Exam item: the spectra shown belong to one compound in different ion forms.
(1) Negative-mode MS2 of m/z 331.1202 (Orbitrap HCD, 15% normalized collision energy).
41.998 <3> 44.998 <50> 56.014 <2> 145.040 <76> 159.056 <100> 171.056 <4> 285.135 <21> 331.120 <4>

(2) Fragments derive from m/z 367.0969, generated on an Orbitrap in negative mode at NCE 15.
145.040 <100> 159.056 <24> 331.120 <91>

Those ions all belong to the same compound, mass 332.1275 from 331.1202 as [M-H]-, 332.1275 from 367.0969 as [M+Cl]-.
FORMULA	C19H16N4O2
FRAGMENTS	from the [M-H]- precursor, 171.056 C10H7N2O-, 159.056 C9H7N2O-, 145.040 C8H5N2O-, 41.998 CNO-
SMILES	CC(Cc1nc(-c2ccccc2)no1)NC(=O)c1cccc(C#N)c1
